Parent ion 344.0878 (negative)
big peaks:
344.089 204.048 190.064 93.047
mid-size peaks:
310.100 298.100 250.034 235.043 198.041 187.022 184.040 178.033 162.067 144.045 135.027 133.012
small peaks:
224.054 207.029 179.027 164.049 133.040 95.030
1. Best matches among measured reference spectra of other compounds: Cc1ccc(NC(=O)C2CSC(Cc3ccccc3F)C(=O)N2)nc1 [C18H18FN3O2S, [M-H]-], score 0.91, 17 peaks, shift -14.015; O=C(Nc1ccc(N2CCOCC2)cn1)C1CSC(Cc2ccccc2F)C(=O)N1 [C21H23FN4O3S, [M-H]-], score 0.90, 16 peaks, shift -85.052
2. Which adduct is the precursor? [M-H]-
3. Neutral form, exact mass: 345.0947
4. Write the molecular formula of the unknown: C17H16FN3O2S
5. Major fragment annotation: 204.048 C11H10NOS-; 187.022 C11H7OS-; 178.033 C9H8NOS-
6. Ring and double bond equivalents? 11
7. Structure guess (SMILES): O=C(Nc1ccccn1)C1CSC(Cc2ccccc2F)C(=O)N1
8. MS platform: Bruker timsTOF Pro 2
9. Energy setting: stepped 20/40/60 eV
10. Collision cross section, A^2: 183.3
